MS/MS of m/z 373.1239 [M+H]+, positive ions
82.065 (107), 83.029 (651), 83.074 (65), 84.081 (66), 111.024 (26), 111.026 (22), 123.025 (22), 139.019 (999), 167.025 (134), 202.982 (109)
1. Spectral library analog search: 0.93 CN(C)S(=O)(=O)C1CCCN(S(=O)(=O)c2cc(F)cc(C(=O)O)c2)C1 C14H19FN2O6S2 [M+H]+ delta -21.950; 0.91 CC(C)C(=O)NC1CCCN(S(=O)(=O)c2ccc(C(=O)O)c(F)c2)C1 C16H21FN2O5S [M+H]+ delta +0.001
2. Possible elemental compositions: C11H20Cl2F2N8 (+2.7 ppm), C12H17F5N6S (+2.9 ppm), C16H21FN2O5S (+3.0 ppm), C11H22ClFN6O3S (+5.3 ppm); 124 CHNOPSFCl formulas within 10 ppm
3. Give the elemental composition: C16H21FN2O5S
4. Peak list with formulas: 202.982 C7H4FO4S+, 139.019 C7H4FO2+, 82.065 C5H8N+
5. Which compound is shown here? 3-fluoro-5-{[3-(2-methylpropanamido)piperidin-1-yl]sulfonyl}benzoic acid
6. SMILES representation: CC(C)C(=O)NC1CCCN(S(=O)(=O)c2cc(F)cc(C(=O)O)c2)C1
7. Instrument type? Bruker timsTOF Pro 2
8. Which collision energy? 60 eV
9. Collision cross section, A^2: 186.3
